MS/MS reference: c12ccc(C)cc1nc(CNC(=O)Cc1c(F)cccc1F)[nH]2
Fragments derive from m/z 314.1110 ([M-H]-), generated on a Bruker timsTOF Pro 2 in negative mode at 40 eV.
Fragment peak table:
ions = [(102.035, 31, "C7H4N-"), (127.037, 334, "C7H5F2-"), (131.062, 297, "C8H7N2-"), (144.069, 185, "C9H8N2-"), (149.028, 60, "C8H4FNO-"), (150.036, 887, "C8H5FNO-"), (160.088, 999, "C9H10N3-"), (162.036, 154, "C9H5FNO-")]
Ion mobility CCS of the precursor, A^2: 176.6
